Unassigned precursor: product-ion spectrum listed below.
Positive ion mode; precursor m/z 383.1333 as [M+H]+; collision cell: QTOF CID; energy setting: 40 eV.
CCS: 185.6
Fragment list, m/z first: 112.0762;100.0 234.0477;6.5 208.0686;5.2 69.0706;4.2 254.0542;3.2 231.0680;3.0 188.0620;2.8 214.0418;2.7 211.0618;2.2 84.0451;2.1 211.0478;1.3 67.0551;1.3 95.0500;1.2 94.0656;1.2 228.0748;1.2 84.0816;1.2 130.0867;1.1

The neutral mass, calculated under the [M+H]+ assumption, is 383.1333 - 1.0073 = 382.1260 Da.
Elemental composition C17H17F3N4O3 (+2.0 ppm, RDBE 10), picked from 138 formulas within 10 ppm.
So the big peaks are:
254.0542 C11H7F3N3O+, loss of C6H11NO2
234.0477 C11H6F2N3O+, loss of C6H12FNO2
208.0686 C10H8F2N3+, loss of C7H10FNO3
112.0762 C6H10NO+, loss of C11H8F3N3O2
69.0706 C5H9+, loss of C12H9F3N4O3
Fragmentation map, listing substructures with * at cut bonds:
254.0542 *C(=O)Nc1cnn(-c2ccccc2)c1C(F)(F)F
69.0706 *C1CCC(*)C1
The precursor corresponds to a C17H17F3N4O3 species with structure O=C(Nc1cnn(-c2ccccc2)c1C(F)(F)F)NC1CCC(C(=O)O)C1.
